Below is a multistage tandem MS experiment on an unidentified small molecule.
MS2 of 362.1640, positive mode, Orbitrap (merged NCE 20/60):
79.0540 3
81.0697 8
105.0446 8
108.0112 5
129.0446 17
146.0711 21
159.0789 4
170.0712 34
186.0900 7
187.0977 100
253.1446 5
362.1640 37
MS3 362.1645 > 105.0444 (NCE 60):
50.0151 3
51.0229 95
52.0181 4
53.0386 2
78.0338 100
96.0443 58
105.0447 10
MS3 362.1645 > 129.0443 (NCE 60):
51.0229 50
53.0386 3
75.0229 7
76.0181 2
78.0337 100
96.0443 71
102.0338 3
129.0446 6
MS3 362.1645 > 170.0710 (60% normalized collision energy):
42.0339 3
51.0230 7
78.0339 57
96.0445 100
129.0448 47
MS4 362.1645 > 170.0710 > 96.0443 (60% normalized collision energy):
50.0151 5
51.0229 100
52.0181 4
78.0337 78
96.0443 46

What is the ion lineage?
C17H24N5O2S+ -(C11H19N3O2S)-> C6H5N2+
C17H24N5O2S+ -(C7H16N2O2S)-> C10H8N3+
- So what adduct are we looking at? [M+H]+
- Chemical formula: C17H23N5O2S
- Give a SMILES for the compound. Cc1nc(NC2CCCC2CNS(C)(=O)=O)cc(-c2ccccn2)n1
